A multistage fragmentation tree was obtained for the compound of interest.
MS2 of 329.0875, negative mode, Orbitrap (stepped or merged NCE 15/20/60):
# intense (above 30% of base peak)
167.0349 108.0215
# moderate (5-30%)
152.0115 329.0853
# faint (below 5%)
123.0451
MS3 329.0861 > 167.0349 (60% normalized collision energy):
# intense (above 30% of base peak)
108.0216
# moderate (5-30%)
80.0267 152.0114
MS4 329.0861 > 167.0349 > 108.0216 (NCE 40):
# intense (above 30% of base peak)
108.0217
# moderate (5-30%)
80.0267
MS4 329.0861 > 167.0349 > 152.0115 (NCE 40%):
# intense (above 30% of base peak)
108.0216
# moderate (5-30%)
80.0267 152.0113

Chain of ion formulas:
C14H17O9- -(C6H10O5)-> C8H7O4- -(C2H3O2)-> C6H4O2-
C14H17O9- -(C6H10O5)-> C8H7O4- -(CH3)-> C7H4O4-
Adduct: [M-H]-
Formula: C14H18O9
Np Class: Shikimates and Phenylpropanoids / Phenolic acids (C6-C1) / Simple phenolic acids
Smiles: COc1cc(C(=O)O)ccc1OC1OC(CO)C(O)C(O)C1O
Name: VANILLIC ACID 4-BETA-D-GLUCOSIDE
Reported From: Picea glauca, Picea abies, Larix kaempferi, Larix decidua
